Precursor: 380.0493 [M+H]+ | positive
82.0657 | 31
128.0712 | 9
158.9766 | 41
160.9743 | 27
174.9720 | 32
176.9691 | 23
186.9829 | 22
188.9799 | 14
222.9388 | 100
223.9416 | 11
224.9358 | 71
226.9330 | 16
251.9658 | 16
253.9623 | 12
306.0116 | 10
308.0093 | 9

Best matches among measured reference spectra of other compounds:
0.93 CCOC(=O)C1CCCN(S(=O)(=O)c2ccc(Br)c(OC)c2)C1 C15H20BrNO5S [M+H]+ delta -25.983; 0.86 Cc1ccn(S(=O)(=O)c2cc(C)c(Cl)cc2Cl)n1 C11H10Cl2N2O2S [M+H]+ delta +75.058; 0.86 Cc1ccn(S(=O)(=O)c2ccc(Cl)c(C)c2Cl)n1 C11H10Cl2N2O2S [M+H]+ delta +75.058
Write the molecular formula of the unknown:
C15H19Cl2NO4S
Give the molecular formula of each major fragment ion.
306.0116 C12H14Cl2NO2S+, 251.9658 C8H8Cl2NO2S+, 222.9388 C7H5Cl2O2S+, 158.9766 C7H5Cl2+, 82.0657 C5H8N+
Please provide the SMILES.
CCOC(=O)C1CCN(S(=O)(=O)c2cc(C)c(Cl)cc2Cl)CC1
Instrument:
Bruker timsTOF Pro 2
CE:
40 eV
Collision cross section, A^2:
180.5
